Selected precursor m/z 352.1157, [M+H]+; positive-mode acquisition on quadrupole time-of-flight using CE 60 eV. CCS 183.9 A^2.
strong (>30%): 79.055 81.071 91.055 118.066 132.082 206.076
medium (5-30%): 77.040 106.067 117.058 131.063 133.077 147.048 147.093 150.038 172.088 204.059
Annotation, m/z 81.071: C6H9+. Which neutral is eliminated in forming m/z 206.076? C6H10O2S. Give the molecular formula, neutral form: C16H21N3O2S2. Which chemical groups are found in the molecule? thioether; benzene ring. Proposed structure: Cc1ccc(-c2nnc(SCC3CCS(=O)(=O)CC3)n2C)cc1.
